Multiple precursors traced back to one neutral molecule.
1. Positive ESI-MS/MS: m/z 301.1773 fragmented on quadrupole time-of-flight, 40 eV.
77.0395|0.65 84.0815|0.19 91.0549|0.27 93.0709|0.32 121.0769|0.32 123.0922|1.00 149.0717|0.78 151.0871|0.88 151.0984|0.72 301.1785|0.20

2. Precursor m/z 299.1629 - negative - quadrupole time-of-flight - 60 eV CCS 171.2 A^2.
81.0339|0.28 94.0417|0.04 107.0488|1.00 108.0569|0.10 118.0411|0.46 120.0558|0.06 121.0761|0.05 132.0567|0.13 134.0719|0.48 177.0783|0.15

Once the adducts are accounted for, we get 300.1700 from 301.1773 as [M+H]+; 300.1702 from 299.1629 as [M-H]-.
Provide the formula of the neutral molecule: C15H20N6O. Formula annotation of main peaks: from the [M+H]+ precursor, 151.0984 C7H11N4+; 151.0871 C8H11N2O+; 149.0717 C8H9N2O+; 123.0922 C7H11N2+; 121.0769 C7H9N2+. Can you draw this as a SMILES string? CCc1nnc(C)cc1C(=O)N1CCCCC1c1nc[nH]n1.
